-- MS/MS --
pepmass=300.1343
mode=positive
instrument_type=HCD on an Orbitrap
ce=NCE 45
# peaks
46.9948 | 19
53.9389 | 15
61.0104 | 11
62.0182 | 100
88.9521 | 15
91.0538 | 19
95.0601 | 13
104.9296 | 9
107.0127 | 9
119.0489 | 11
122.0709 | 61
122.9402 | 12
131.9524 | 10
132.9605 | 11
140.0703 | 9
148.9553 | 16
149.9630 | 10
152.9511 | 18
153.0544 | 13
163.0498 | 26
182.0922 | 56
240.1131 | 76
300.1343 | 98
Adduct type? [M+H]+
Formulas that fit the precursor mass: C16H17N3O3 (+0.1 ppm), C8H19ClFN7O2 (-0.9 ppm), C13H21ClF3NO (+2.2 ppm); 15 CHNOPSFCl formulas within 5 ppm
Anyone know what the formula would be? C16H17N3O3
What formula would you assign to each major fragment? 240.1131 C14H14N3O+; 182.0922 C8H12N3O2+; 163.0498 C8H7N2O2+; 122.0709 C6H8N3+; 119.0489 C8H7O+; 91.0538 C7H7+
Any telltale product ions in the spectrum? 91.0538 = benzyl/tropylium
What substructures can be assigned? ester, methoxy, benzene ring
Canonical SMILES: COC(=O)C1CCn2c(nnc2C2Cc3ccccc3O2)C1
